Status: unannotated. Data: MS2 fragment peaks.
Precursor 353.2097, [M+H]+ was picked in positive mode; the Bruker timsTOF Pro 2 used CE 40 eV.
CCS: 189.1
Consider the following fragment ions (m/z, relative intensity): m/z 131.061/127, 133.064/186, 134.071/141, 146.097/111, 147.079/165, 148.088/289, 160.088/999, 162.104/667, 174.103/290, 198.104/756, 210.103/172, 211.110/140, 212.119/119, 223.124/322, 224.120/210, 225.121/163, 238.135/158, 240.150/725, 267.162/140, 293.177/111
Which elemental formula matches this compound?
C19H24N6O
Annotation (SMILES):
COCc1n[nH]c(C2CN(c3nc(C)cc(C)c3C#N)CC2C2CC2)n1
